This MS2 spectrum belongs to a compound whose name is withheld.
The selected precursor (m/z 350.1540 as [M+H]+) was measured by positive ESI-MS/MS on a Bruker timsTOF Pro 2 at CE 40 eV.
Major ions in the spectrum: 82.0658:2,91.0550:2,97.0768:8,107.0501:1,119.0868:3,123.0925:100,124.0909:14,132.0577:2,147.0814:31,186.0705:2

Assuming [M+H]+, subtracting the adduct gives 350.1540 - 1.0073 = 349.1467 Da for the neutral.
Elemental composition C17H23N3O3S (+2.0 ppm, RDBE 8), picked from 61 formulas within 10 ppm.
Annotated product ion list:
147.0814 C10H11O+, loss of C7H13N3O2S
123.0925 C7H11N2+, loss of C10H13NO3S
97.0768 C5H9N2+, loss of C12H15NO3S
Pieces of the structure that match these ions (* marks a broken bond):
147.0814 *CCc1ccc2c(c1)CCO2
123.0925 *C(C)c1cn(C)nc1C
97.0768 *c1cn(C)nc1C
Answer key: 2-(2,3-dihydro-1-benzofuran-5-yl)-N-[1-(1,3-dimethyl-1H-pyrazol-4-yl)ethyl]ethane-1-sulfonamide (C17H23N3O3S); SMILES O=S(=O)(CCc1ccc2c(c1)CCO2)NC(C)c1cn(C)nc1C
